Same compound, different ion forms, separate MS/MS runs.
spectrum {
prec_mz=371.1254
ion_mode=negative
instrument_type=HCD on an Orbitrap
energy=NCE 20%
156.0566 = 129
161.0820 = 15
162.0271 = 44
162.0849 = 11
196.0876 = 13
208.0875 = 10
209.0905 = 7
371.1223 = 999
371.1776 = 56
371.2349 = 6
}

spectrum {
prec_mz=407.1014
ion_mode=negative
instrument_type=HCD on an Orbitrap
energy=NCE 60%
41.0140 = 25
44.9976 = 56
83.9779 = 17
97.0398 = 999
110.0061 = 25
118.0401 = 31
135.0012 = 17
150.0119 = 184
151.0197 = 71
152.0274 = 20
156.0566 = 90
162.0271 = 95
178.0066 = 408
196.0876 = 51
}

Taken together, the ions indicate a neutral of 372.1327 from 371.1254 as [M-H]-; 372.1320 from 407.1014 as [M+Cl]-.
Question: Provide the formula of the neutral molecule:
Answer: C15H16F4N6O
Question: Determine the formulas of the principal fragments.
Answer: from the [M+Cl]- precursor, 156.0566 C9H6N3-
Question: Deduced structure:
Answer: c1nc(N2CC(CN(C)c3nc(C)c(F)c(=O)[nH]3)C2)cc(C(F)(F)F)n1
